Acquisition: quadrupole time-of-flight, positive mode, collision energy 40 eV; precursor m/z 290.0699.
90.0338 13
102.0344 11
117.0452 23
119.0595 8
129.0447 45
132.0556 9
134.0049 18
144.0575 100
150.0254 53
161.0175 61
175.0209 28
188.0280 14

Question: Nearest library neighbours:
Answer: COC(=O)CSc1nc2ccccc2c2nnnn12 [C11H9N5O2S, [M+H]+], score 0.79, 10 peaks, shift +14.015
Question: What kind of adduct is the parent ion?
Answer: [M+H]+
Question: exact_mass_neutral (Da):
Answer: 289.0633
Question: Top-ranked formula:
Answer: C12H11N5O2S
Question: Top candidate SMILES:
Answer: CCOC(=O)CSc1nc2ccccc2c2nnnn12
